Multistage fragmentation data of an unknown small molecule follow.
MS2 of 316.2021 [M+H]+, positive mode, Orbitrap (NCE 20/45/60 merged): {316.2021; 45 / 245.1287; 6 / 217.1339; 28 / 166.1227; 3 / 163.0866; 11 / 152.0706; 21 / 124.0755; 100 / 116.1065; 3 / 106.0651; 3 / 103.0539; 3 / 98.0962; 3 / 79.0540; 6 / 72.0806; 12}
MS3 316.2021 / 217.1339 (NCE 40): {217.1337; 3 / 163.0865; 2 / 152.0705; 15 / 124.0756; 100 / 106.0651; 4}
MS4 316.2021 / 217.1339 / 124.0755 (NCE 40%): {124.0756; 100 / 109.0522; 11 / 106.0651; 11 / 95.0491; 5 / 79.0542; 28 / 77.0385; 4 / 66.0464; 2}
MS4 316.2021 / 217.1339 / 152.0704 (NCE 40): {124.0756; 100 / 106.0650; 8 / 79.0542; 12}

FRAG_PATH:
C18H26N3O2+, minus C5H9NO gives C13H17N2O+, minus C6H7N gives C7H10NO+
1. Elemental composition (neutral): C18H25N3O2
2. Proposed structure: CCc1ccnc(C(=O)N2CCC(C(=O)N3CCCC3)CC2)c1
